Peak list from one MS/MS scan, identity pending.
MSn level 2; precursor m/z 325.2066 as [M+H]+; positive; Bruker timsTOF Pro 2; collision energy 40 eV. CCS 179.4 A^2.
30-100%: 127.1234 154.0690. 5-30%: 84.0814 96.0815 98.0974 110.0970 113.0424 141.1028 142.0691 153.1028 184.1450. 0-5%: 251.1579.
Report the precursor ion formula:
C16H29N4OS+
Which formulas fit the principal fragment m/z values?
154.0690 C8H12NS+; 153.1028 C8H13N2O+; 141.1028 C7H13N2O+; 127.1234 C7H15N2+; 84.0814 C5H10N+
Precursor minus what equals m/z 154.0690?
C8H17N3O
Characteristic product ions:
84.0814 = tetrahydropyridinium (piperidine type)
What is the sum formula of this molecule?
C16H28N4OS
Calc. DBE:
5
Report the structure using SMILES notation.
CNC(=O)NCC1CCCCN1Cc1nc(C(C)(C)C)cs1
Compound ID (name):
1-({1-[(4-tert-butyl-1,3-thiazol-2-yl)methyl]piperidin-2-yl}methyl)-3-methylurea
